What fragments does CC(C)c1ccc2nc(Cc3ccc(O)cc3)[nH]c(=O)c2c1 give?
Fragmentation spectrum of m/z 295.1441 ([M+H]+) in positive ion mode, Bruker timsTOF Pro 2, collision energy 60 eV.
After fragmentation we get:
77.039 0.272
107.050 1.000
117.067 0.182
143.074 0.317
155.061 0.233
158.060 0.173
185.071 0.185
279.114 0.256
CCS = 175.4
